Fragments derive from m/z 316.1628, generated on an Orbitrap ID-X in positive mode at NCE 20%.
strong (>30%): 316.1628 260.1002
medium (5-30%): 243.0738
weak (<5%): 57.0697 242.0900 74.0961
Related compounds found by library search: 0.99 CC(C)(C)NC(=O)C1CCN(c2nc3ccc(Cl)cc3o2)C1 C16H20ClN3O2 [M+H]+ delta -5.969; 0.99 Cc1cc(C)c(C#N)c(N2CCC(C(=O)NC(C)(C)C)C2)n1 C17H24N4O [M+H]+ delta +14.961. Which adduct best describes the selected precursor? [M+H]+. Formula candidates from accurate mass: C15H20F3N3O (-1.0 ppm), C10H26FN5OS2 (-2.4 ppm), C10H18FN9O2 (-3.9 ppm); 16 CHNOPSFCl formulas within 5 ppm. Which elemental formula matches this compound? C15H20F3N3O. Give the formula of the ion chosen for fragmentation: C15H21F3N3O+. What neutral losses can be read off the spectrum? C4H8 (butene) to 260.1002. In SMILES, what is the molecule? CC(C)(C)NC(=O)C1CCN(c2cccc(C(F)(F)F)n2)C1. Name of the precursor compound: N-tert-butyl-1-[6-(trifluoromethyl)pyridin-2-yl]pyrrolidine-3-carboxamide.
